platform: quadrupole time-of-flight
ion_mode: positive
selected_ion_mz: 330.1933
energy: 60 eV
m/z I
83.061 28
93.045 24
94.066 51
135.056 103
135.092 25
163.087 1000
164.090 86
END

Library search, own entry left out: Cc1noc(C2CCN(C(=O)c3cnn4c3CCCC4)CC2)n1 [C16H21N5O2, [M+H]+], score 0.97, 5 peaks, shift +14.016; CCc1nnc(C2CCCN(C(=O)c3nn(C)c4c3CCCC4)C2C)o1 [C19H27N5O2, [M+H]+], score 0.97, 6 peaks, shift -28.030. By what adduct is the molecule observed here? [M+H]+. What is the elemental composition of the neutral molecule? C17H23N5O2. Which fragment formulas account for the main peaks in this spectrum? 163.087 C9H11N2O+; 135.056 C7H7N2O+. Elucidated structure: Cc1cnn(C2C(O)CC2NC(=O)c2nn(C)c3c2CCCC3)c1.
